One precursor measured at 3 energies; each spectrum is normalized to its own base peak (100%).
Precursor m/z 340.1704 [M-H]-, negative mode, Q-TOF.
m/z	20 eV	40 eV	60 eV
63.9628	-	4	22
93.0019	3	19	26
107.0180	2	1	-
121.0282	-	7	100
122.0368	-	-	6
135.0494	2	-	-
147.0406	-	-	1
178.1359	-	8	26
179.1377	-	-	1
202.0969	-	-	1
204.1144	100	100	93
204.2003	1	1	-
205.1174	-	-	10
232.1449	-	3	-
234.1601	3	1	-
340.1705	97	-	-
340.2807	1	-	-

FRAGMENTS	204.1144 C11H14N3O-, 178.1359 C10H16N3-, 93.0019 C2H5O2S-, 63.9628 O2S-
FORMULA	C16H27N3O3S
NAME	N-[3-(cyclohexylmethyl)-1H-pyrazol-5-yl]-2-(propane-2-sulfonyl)propanamide
SMILES	CC(C)S(=O)(=O)C(C)C(=O)Nc1cc(CC2CCCCC2)n[nH]1
